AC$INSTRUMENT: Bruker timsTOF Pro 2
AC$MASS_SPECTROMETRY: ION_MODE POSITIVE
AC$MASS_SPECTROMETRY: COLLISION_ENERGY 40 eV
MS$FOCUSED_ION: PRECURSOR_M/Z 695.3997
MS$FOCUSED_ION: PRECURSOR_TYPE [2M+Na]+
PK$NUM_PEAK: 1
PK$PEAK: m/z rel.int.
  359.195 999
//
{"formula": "C18H28N2O4", "fragments": "359.195 C18H28N2NaO4+"}
